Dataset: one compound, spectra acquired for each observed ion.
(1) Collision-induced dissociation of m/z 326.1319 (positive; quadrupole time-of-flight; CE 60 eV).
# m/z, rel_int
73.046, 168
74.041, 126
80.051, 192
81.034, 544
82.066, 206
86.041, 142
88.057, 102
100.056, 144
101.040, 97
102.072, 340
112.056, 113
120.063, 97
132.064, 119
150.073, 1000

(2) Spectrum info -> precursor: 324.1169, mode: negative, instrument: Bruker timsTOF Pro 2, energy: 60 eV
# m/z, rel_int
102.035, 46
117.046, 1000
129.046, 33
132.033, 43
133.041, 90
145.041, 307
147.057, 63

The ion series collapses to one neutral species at 325.1246 from 326.1319 as [M+H]+, 325.1242 from 324.1169 as [M-H]-.
- From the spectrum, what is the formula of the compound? C15H17F2N3O3
- Interpreted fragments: from the [M+H]+ precursor, 150.073 C6H10F2NO+; 102.072 C5H9FN+; 100.056 C5H7FN+; 82.066 C5H8N+; 73.046 C4H6F+
- Identify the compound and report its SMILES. O=C1CN(C(=O)CN2CC(F)(F)CC2CO)c2ccccc2N1
- Which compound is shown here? 4-{2-[4,4-difluoro-2-(hydroxymethyl)pyrrolidin-1-yl]acetyl}-1,2,3,4-tetrahydroquinoxalin-2-one
